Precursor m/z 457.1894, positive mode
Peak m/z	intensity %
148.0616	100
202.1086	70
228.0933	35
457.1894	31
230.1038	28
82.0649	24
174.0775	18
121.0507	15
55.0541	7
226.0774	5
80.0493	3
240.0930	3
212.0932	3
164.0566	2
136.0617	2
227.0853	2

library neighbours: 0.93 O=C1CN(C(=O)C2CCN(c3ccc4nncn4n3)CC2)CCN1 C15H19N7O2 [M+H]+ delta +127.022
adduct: [M+H]+
formula: C24H21FN8O
rdbe: 18
groups: amide, benzene ring, piperidine, imidazole, aryl fluoride
smiles: O=C(Nc1ccc2nc(-c3cccc(F)c3)[nH]c2c1)C1CCN(c2ccc3nncn3n2)CC1
instrument: Orbitrap ID-X
collision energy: NCE 20/45/60 merged
